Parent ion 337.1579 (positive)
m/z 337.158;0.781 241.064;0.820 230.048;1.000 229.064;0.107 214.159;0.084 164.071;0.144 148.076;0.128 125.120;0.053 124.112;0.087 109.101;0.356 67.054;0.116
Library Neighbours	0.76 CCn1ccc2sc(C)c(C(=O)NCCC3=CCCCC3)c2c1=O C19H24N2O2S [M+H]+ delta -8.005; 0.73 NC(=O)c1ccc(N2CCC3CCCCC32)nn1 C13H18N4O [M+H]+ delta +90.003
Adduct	[M+H]+
Formula	C17H24N2O3S
Precursor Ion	C17H25N2O3S+
Fragments	241.064 C10H13N2O3S+; 229.064 C9H13N2O3S+; 148.076 C9H10NO+; 109.101 C8H13+; 67.054 C5H7+
Smiles	CC(=O)NCc1ccc(S(=O)(=O)N2CC3(CCCCC3)C2)cc1
Instrument	Orbitrap ID-X
Collision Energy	20% (normalized)
